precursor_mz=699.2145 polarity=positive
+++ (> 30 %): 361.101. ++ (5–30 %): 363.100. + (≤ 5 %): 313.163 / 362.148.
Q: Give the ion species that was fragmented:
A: [2M+Na]+
Q: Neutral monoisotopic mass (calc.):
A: 338.1123
Q: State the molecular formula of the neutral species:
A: C16H22N2O2S2
Q: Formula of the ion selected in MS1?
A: C32H44N4NaO4S4+
Q: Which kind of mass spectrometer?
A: Bruker timsTOF Pro 2
Q: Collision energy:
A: 20 eV
Q: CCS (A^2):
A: 250.4
